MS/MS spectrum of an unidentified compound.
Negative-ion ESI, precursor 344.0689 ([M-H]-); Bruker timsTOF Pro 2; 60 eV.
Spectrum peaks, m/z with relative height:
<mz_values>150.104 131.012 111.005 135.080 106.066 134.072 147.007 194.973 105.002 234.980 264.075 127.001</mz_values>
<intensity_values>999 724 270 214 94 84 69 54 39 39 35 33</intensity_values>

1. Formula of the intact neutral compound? C14H14F3N3O2S
2. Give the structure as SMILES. CC(C)(C)c1ccc(NS(=O)(=O)c2cc(F)c(F)c(F)c2)nn1
3. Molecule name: N-(6-tert-butylpyridazin-3-yl)-3,4,5-trifluorobenzene-1-sulfonamide
